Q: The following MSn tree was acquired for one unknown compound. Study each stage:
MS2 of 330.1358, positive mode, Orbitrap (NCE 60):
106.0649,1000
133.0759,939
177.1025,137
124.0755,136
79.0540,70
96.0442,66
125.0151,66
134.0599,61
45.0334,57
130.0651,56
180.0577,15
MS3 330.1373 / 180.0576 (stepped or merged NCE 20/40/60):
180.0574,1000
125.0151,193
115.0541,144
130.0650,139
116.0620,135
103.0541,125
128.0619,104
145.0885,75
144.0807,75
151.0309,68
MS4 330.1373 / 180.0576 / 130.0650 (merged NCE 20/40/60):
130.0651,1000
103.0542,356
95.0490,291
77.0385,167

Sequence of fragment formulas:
C18H21ClN3O+, minus C8H10N2O gives C10H11ClN+, minus CH3Cl gives C9H8N+
Adduct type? [M+H]+
Q: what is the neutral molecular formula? C18H20ClN3O
Best-matching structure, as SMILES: CCc1cccnc1C(=O)N1CCNCC1c1cccc(Cl)c1
